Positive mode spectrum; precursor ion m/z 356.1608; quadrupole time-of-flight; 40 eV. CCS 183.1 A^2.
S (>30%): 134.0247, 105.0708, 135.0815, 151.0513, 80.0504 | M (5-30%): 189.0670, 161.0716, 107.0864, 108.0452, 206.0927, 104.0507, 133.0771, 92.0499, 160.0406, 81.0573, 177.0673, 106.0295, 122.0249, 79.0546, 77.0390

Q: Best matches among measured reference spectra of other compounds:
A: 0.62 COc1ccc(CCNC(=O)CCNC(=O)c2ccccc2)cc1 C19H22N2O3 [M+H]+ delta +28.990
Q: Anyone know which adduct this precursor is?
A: [M+H]+
Q: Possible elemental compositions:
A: C19H21N3O4 (+0.9 ppm), C14H24F3N3O2S (-1.7 ppm), C17H26NO5P (-3.8 ppm), C13H22N7O3P (+3.8 ppm); 61 CHNOPSFCl formulas within 10 ppm
Q: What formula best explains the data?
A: C19H21N3O4
Q: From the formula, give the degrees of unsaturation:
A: 11
Q: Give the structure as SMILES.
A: Cc1ccc(OCC(=O)N2CC3CC2C3c2ocnc2C(N)=O)cc1C
